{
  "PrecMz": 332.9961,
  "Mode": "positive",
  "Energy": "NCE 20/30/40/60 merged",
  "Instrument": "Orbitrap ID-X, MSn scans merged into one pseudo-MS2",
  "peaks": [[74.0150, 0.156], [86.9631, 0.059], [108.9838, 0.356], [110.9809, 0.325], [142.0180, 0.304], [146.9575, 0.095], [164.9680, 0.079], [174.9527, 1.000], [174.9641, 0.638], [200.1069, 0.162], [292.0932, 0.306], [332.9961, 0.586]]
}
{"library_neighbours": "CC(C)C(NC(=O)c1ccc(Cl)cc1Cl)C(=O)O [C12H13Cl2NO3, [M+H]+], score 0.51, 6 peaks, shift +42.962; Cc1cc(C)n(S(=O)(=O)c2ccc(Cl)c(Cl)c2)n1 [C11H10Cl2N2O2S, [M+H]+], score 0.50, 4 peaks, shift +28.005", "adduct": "[M+Na]+", "neutral_mass": "310.0065", "formula": "C11H11BrN4O2", "smiles": "Cc1ccc(C=NNC(=O)c2c(Br)cnn2C)o1"}
